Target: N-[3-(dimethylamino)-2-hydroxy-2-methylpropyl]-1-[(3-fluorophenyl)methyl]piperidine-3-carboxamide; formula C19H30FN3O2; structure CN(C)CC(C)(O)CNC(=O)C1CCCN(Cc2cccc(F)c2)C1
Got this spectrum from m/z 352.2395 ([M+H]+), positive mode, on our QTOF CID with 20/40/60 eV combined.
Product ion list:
109.0451:100 C7H6F+, 352.2399:90 C19H31FN3O2+, 98.0967:72 C6H12N+, 334.2292:67 C19H29FN3O+, 192.1189:39 C12H15FN+, 220.1139:36 C13H15FNO+, 115.1234:19 C6H15N2+, 152.0886:13 C9H11FN+, 289.1709:8 C17H22FN2O+, 238.1241:8, 86.0965:7 C5H12N+, 83.0292:4, 307.1825:3 C17H24FN2O2+, 116.1072:3 C6H14NO+, 82.0653:2 C5H8N+
Collision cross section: 179.7
